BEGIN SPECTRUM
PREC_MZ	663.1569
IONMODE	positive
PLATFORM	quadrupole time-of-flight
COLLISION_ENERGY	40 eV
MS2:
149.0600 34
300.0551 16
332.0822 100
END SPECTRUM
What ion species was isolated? [2M+H]+
Formula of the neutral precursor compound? C14H13N5O3S
For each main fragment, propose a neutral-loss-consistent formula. 300.0551 C13H10N5O2S+; 149.0600 C9H9O2+
Any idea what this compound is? methyl 4-[({7-hydroxy-6-methyl-[1,2,4]triazolo[4,3-b][1,2,4]triazin-3-yl}sulfanyl)methyl]benzoate
Any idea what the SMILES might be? COC(=O)c1ccc(CSc2nnc3nc(O)c(C)nn23)cc1
